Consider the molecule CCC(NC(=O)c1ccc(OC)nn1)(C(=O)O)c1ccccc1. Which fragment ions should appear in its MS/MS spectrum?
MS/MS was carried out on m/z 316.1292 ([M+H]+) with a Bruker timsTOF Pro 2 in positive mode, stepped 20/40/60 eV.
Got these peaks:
77.039/0.10 C6H5+,79.055/0.32 C6H7+,81.046/0.05 C4H5N2+,82.029/0.03 C4H4NO+,91.055/0.36 C7H7+,107.050/0.56 C7H7O+,109.040/0.20 C5H5N2O+,115.055/0.11 C9H7+,117.071/0.21 C9H9+,119.086/0.03 C9H11+,
135.081/0.27 C9H11O+,136.051/0.02 C6H6N3O+,137.035/0.44 C6H5N2O2+,145.066/0.02 C10H9O+,154.062/1.00 C6H8N3O2+,155.046/0.02,163.076/0.08 C10H11O2+,242.130/0.03 C14H16N3O+,270.124/0.39 C15H16N3O2+
